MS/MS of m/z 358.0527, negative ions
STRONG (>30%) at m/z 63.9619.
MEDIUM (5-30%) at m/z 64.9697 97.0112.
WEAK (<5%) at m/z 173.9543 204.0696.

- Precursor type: [M-H]-
- Neutral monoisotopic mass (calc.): 359.0594
- Best-fit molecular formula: C15H18ClNO5S
- Fragment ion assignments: 64.9697 HO2S-; 63.9619 O2S-
- Ring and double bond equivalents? 7
- functional_groups: carboxylic acid, sulfonamide, benzene ring, aryl chloride
- SMILES: O=C(O)c1cc(Cl)cc(S(=O)(=O)N(CC2CCOC2)C2CC2)c1
- MS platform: Orbitrap ID-X
- Energy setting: 60% (normalized)
